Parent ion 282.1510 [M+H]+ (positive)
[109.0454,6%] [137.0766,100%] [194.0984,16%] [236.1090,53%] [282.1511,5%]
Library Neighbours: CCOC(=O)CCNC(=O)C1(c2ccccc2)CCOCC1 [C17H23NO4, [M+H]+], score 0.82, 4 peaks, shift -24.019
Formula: C15H20FNO3
Precursor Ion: C15H21FNO3+
Fragments: 236.1090 C13H15FNO2+; 194.0984 C11H13FNO+; 137.0766 C9H10F+; 109.0454 C7H6F+
Smiles: CCOC(=O)CCNC(=O)C(C)(C)c1cccc(F)c1
Instrument: Bruker timsTOF Pro 2
Collision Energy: 20 eV
Ccs: 165.8
